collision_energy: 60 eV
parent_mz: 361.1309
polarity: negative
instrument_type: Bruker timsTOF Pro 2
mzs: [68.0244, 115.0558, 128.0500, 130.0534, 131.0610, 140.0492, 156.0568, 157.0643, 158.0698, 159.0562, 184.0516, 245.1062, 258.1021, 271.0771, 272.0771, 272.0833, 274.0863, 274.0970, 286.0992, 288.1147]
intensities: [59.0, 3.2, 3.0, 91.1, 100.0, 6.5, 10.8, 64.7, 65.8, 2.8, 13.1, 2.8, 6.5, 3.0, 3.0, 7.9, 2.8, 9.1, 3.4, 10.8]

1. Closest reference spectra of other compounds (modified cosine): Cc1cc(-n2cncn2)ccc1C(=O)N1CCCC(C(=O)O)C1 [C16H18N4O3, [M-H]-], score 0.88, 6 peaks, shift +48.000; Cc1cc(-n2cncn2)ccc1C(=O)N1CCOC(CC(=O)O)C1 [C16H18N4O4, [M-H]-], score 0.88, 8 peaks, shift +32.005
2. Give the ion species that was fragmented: [M-H]-
3. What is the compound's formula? C20H18N4O3
4. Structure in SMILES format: Cc1cc(-n2cncn2)ccc1C(=O)N1Cc2ccccc2CC1C(=O)O
